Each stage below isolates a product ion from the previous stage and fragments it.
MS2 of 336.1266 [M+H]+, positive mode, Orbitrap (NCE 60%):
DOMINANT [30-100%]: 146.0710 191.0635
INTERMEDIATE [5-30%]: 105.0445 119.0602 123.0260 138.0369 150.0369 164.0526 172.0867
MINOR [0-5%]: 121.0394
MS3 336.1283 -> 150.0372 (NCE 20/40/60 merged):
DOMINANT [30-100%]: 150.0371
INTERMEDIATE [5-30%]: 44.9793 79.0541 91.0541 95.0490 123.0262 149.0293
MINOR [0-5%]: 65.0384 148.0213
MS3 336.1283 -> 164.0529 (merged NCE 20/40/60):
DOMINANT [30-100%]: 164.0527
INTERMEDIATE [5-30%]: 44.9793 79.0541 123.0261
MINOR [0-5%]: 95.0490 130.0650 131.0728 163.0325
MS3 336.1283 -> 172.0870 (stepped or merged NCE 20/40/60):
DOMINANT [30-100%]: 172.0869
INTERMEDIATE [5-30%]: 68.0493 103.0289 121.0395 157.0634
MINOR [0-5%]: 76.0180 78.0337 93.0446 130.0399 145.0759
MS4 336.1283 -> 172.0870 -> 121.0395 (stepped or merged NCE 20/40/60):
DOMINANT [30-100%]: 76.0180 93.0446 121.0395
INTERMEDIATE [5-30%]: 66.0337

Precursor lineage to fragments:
C18H18N5S+ -(C10H10N4)-> C8H8NS+
C18H18N5S+ -(C8H8N2S)-> C10H10N3+
Neutral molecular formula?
C18H17N5S
Canonical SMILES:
Cc1cccc2sc(N3CCN(c4ncccc4C#N)CC3)nc12
